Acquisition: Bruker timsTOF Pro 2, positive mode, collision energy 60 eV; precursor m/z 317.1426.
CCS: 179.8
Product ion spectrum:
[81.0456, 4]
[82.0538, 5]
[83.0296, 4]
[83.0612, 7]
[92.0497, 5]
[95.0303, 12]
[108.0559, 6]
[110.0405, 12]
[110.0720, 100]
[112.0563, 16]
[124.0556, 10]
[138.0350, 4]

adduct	[M+H]+
neutral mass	316.1336
precursor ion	C16H18FN4O2+
formula	C16H17FN4O2
groups	amide, lactam, benzene ring, pyrazole, aryl fluoride
smiles	Cn1cc(N2CC(C(=O)Nc3cccc(F)c3)CCC2=O)cn1
